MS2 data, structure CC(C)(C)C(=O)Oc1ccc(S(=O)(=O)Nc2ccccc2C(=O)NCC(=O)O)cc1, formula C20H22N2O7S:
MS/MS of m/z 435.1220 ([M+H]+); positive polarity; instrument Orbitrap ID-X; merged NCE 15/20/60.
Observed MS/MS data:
>30%: 57.070 360.091
5-30%: 120.044 177.066 211.063 212.071 276.033
<5%: 194.069
